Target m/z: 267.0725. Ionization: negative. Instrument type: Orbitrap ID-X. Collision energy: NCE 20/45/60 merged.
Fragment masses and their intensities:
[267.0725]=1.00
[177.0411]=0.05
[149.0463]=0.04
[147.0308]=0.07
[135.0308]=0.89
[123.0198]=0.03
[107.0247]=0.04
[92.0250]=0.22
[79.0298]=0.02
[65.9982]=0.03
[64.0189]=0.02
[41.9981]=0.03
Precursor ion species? [M-H]-. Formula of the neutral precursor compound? C10H12N4O5. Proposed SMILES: C1(O)C(O)C(CO)OC1n1ncc2c(O)ncnc21.
